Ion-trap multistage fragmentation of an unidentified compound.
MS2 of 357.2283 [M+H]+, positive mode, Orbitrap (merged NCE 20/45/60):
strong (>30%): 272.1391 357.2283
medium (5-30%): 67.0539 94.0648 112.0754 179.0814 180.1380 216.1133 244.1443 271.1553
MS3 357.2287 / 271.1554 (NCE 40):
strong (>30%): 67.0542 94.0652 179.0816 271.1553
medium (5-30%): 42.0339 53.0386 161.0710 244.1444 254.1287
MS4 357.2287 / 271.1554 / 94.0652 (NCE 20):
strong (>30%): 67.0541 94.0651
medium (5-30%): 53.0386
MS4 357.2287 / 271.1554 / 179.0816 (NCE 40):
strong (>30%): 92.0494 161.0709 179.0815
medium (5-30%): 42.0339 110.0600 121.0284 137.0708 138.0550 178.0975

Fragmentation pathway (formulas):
C20H29N4O2+, minus C5H10O gives C15H19N4O+, minus C9H11N3O gives C6H8N+
Formula	C20H28N4O2
Smiles	Cc1nc(N2CCCC(C(=O)NC3CCCC3)C2)c2c(C)c(C)oc2n1
Name	N-CYCLOPENTYL-1-{2,5,6-TRIMETHYLFURO[2,3-D]PYRIMIDIN-4-YL}PIPERIDINE-3-CARBOXAMIDE
